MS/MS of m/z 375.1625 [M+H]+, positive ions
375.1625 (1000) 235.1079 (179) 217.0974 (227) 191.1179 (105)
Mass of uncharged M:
374.1554
Which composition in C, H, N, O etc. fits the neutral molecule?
C19H20F2N4O2
Molecular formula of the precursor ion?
C19H21F2N4O2+
What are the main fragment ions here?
217.0974 C12H13N2O2+, 191.1179 C11H15N2O+
Identify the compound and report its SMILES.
CC(NC(=O)N1CC2CC(C1)c1cccc(=O)n1C2)c1c(F)cncc1F
Which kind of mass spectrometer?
Orbitrap ID-X
Collision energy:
NCE 20%
